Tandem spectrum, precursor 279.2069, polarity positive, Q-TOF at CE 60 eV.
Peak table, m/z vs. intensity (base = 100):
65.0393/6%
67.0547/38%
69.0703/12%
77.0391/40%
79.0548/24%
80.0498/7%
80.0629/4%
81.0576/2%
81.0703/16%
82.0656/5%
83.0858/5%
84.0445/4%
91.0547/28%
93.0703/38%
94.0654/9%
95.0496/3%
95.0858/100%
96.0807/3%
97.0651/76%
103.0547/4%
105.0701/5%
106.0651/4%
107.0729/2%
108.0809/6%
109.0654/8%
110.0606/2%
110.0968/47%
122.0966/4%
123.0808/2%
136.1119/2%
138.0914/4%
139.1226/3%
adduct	[M+H]+
formula	C16H26N2O2
smiles	O1C(C)C(C)C(C(=O)NCC2(C#N)CCCCC2)C1C
